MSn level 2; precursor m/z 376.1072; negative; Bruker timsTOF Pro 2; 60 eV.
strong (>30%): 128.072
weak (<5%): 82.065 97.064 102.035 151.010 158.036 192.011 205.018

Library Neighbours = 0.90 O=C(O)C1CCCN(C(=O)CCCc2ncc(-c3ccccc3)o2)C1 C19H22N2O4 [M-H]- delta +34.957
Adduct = [M-H]-
Formula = C18H20ClN3O4
Groups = carboxylic acid; amide; benzene ring; piperidine; aryl chloride
Smiles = O=C(O)C1CCCN(C(=O)CCCc2nc(-c3ccc(Cl)cc3)no2)C1
